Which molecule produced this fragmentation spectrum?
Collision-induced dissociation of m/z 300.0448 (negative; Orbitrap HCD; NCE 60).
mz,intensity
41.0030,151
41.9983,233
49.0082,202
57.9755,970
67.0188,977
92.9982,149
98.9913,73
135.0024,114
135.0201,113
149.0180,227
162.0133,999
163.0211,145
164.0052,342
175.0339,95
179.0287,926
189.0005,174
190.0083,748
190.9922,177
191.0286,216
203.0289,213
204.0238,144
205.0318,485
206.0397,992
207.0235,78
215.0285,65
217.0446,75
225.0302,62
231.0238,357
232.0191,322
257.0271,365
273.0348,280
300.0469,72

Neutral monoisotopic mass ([M-H]-): 300.0448 + 1.0073 = 301.0521 Da
27 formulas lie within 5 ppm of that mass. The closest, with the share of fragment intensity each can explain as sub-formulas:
C14H11N3O3S -0.1 ppm, 100%
C8H12N7O2PS +3.3 ppm, 97%
C11H12FN3O4S -3.9 ppm, 99%
Selected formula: C14H11N3O3S (error -0.1 ppm, RDBE 11).
With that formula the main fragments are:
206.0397 C9H8N3OS-, loss of C5H2O2
190.0083 C8H4N3OS-, loss of C6H6O2
179.0287 C8H7N2OS-, loss of C6H3NO2
162.0133 C7H4N3S-, loss of C7H6O3
67.0188 C4H3O-, loss of C10H7N3O2S
Correct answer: CC(=O)Nc1ccc2nc(NC(=O)c3ccco3)sc2c1 with formula C14H11N3O3S
